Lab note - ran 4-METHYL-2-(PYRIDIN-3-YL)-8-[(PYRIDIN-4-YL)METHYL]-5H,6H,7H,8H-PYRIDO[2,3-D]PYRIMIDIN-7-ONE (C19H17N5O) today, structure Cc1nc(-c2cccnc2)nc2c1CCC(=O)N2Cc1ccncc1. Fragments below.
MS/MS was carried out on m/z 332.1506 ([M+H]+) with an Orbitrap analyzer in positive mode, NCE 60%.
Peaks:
DOMINANT (>30%): 80.0494 [C5H6N+]	92.0494 [C6H6N+]	93.0573 [C6H7N+]	211.0982 [C12H11N4+] | INTERMEDIATE (5-30%): 65.0385	105.0448 [C6H5N2+]	107.0604 [C6H7N2+]	185.0950	225.1139 [C13H13N4+]	226.0978 [C13H12N3O+]	239.0931 [C13H11N4O+]	332.1510 [C19H18N5O+] | MINOR (<5%): 145.0761 [C9H9N2+]	184.0872 [C11H10N3+]	200.0822	290.1406 [C17H16N5+]
